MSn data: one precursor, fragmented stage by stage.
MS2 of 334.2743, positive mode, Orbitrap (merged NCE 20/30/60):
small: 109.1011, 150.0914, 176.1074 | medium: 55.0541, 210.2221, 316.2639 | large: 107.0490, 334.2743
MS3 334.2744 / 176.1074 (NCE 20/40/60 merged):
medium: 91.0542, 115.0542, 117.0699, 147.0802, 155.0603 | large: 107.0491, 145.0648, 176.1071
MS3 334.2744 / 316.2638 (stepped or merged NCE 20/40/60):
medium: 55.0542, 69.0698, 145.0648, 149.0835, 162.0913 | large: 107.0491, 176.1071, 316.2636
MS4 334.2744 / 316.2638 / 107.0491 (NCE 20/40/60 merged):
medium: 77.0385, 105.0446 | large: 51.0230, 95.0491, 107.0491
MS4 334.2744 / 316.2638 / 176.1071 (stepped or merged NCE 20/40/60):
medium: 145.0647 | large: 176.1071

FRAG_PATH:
C21H36NO2+, minus C10H22O gives C11H14NO+
C21H36NO2+, minus H2O gives C21H34NO+, minus C14H27N gives C7H7O+
C21H36NO2+, minus H2O gives C21H34NO+, minus C10H20 gives C11H14NO+
{"adduct": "[M+H]+", "formula": "C21H35NO2", "class": "Benzenoids > Benzene and substituted derivatives > Phenethylamines", "np_class": "Alkaloids; Peptide alkaloids", "name": "4-[(E)-3-Hydroxy-8,10-dimethyl-2-(methylamino)dodec-6-enyl]phenol", "smiles": "CCC(C)CC(C)C=CCCC(O)C(Cc1ccc(O)cc1)NC", "main_family": "Microascaceae"}
